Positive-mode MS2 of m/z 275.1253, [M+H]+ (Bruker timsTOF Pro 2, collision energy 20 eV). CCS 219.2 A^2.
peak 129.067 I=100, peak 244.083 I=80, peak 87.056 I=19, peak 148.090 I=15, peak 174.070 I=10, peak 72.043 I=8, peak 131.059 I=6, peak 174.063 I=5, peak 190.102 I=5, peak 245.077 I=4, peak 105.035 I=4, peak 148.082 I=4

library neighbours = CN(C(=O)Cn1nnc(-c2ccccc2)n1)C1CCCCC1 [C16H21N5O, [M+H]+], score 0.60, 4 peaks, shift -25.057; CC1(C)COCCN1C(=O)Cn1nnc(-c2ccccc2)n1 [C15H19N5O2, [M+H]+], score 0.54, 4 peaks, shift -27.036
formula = C12H14N6O2
fragments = 244.083 C11H10N5O2+; 129.067 C5H9N2O2+; 87.056 C3H7N2O+; 72.043 C3H6NO+
neutral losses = CH5N (methylamine) to 244.083
smiles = C(CC(=O)NC(=O)NC)n1nnc(-c2ccccc2)n1
name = 3-methyl-1-[3-(5-phenyl-2H-1,2,3,4-tetrazol-2-yl)propanoyl]urea
